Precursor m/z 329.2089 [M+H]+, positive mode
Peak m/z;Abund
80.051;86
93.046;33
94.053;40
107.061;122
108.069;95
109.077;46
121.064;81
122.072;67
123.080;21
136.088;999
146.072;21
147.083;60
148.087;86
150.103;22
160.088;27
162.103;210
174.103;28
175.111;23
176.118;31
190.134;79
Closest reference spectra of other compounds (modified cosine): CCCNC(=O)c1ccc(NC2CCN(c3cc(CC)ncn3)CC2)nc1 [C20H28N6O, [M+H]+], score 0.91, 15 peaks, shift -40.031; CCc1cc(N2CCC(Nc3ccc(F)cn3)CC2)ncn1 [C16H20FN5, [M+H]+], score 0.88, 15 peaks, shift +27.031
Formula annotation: C17H24N6O
Product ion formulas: 162.103 C9H12N3+, 148.087 C8H10N3+, 136.088 C7H10N3+, 108.069 C6H8N2+, 107.061 C6H7N2+
List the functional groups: alcohol, piperidine, pyrimidine
Elucidated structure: CCc1cc(N2CCC(Nc3cc(C)nc(CO)n3)CC2)ncn1
Instrument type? Bruker timsTOF Pro 2
Which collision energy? 60 eV
Collision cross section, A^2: 178.5
